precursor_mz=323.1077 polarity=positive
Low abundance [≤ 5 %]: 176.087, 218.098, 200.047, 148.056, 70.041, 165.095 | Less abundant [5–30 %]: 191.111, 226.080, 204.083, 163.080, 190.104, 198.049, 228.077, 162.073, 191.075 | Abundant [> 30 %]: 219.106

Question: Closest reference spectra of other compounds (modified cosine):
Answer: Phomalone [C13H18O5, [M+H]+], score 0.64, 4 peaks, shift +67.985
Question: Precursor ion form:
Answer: [M+H]+
Question: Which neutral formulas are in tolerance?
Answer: C12H19FN2O5S (+1.7 ppm), C15H16ClFN4O (+2.3 ppm), C8H18F3N4O4P (-4.2 ppm), C13H20FO6P (+7.0 ppm); 67 CHNOPSFCl formulas within 10 ppm
Question: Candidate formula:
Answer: C15H16ClFN4O
Question: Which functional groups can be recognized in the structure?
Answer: amide; benzene ring; aryl fluoride; aryl chloride
Question: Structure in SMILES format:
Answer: c1c(F)c(C)c2c(c1Cl)N(C(=O)C(C)n1cncn1)CCC2
Question: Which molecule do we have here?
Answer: 1-(8-chloro-6-fluoro-5-methyl-1,2,3,4-tetrahydroquinolin-1-yl)-2-(1H-1,2,4-triazol-1-yl)propan-1-one
Question: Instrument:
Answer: Bruker timsTOF Pro 2
Question: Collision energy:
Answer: 40 eV
Question: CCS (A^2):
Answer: 172.9
